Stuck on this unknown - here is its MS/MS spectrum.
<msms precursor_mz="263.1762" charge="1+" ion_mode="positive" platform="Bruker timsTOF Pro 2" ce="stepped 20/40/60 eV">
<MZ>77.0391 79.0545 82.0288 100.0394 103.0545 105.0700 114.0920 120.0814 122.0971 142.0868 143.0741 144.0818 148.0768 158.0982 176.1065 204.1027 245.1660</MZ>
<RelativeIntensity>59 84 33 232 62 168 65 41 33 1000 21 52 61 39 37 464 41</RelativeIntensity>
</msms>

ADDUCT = [M+H]+
NEUTRAL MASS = 262.1681
PRECURSOR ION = C15H23N2O2+
FRAGMENTS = 204.1027 C12H14NO2+; 148.0768 C9H10NO+; 142.0868 C7H12NO2+; 114.0920 C6H12NO+; 105.0700 C8H9+; 103.0545 C8H7+; 100.0394 C4H6NO2+; 77.0391 C6H5+
DIAGNOSTIC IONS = 77.0391 = phenyl
FORMULA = C15H22N2O2
RDBE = 6
GROUPS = amide; benzene ring
SMILES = CCCNC(=O)CCC(=O)Nc1c(C)cccc1C
